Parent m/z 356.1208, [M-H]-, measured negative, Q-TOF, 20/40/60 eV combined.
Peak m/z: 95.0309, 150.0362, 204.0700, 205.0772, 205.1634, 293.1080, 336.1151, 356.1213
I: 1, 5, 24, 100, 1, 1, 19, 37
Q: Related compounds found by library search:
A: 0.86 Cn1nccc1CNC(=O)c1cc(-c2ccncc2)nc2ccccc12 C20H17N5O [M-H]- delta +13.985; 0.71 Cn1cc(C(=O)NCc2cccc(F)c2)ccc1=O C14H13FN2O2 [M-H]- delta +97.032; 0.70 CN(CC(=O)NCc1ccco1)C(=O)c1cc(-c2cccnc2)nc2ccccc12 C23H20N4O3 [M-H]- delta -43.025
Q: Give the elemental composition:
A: C22H16FN3O
Q: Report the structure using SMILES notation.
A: O=C(NCc1ccccc1F)c1cc(-c2ccncc2)nc2ccccc12
Q: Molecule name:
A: N-[(2-fluorophenyl)methyl]-2-(pyridin-4-yl)quinoline-4-carboxamide
